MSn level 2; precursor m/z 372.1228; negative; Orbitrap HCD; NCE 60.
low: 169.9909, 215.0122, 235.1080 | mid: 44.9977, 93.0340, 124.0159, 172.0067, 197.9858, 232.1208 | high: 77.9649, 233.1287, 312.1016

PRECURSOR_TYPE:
[M+HCOO]-
Elemental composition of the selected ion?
C15H22N3O6S-
What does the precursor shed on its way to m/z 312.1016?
C2H4O2
Formula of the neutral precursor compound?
C14H21N3O4S
rdbe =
6
Best-matching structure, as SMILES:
COc1ccc(S(N)(=O)=O)cc1C(=O)NC1CCN(C)CC1
Proposed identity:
5-(aminosulfonyl)-2-methoxy-N-(1-methyl-4-piperidinyl)benzamide
